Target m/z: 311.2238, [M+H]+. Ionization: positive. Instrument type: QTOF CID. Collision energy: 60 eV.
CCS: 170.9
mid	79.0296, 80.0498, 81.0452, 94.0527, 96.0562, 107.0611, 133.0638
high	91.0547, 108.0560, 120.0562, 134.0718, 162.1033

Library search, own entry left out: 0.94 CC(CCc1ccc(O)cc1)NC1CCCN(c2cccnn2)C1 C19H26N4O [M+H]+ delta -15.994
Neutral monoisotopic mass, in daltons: 310.2157
Formula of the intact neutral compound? C19H26N4
Main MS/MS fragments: 162.1033 C9H12N3+; 134.0718 C7H8N3+; 120.0562 C6H6N3+; 108.0560 C5H6N3+; 107.0611 C6H7N2+
Neutral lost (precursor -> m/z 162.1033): C10H15N
SMILES: C(C)(C)(CNC1CCCN(c2cccnn2)C1)c1ccccc1
